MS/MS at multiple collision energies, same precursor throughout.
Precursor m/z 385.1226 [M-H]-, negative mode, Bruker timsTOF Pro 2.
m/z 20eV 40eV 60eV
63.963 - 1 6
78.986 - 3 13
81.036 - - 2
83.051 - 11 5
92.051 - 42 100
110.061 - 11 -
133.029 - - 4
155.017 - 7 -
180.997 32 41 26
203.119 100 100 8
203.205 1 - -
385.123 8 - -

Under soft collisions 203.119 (C12H15N2O-) leads; under hard collisions 92.051 (C6H6N-) leads.
{"formula": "C20H22N2O4S", "smiles": "CS(=O)(=O)c1ccccc1C(=O)N1CCCC(C(=O)Nc2ccccc2)C1"}
